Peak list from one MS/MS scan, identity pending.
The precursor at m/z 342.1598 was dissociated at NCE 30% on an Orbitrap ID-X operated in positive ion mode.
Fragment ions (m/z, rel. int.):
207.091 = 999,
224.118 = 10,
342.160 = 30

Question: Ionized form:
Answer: [M+H]+
Question: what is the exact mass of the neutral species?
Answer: 341.1528
Question: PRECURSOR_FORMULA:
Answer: C22H20N3O+
Question: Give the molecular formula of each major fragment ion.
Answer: 207.091 C14H11N2+
Question: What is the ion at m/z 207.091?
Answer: C14H11N2+
Question: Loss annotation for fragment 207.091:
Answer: C8H9NO
Question: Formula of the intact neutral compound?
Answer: C22H19N3O
Question: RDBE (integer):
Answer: 15
Question: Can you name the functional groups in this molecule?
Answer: amide, benzene ring, imidazole
Question: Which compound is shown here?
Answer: N-[1H-benzimidazol-2-yl(phenyl)methyl]-2-phenylacetamide
Question: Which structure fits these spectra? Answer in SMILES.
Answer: O=C(Cc1ccccc1)NC(c1ccccc1)c1nc2ccccc2[nH]1
